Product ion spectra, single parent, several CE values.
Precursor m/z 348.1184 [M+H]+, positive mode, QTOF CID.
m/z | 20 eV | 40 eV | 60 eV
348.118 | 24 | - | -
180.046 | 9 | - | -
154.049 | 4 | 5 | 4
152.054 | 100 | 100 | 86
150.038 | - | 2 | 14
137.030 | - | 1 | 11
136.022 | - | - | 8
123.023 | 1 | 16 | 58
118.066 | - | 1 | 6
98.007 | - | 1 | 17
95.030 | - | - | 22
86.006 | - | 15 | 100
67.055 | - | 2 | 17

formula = C17H18FN3O2S
smiles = O=C(CNC(=O)c1cccc(F)c1)NC1(c2nccs2)CCCC1
